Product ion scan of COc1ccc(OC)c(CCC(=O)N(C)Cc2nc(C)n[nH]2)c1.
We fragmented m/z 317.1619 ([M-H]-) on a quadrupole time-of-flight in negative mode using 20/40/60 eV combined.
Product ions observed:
95.0494 / 13
121.0296 / 8
125.0834 / 76
146.0599 / 7
147.0682 / 5
158.0606 / 14
159.0332 / 7
160.0761 / 5
174.0561 / 21
175.0639 / 13
188.0706 / 8
190.0871 / 30
222.1141 / 24
302.1395 / 41
317.1623 / 100
